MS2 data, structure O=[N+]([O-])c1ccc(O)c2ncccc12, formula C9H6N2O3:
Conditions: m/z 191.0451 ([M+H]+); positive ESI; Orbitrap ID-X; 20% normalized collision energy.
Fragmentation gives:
93.057; 0.03
145.052; 0.34 "C9H7NO+"
148.039; 0.04
161.047; 0.03
191.046; 1.00 "C9H7N2O3+"
